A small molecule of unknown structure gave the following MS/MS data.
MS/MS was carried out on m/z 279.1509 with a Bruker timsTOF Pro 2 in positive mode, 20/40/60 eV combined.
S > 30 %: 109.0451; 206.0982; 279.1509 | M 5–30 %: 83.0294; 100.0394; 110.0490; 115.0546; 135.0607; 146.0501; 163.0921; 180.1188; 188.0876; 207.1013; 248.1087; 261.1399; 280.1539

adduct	[M+H]+
formula	C15H19FN2O2
smiles	CNC(=O)CC(=O)N1CCCC1Cc1ccc(F)cc1
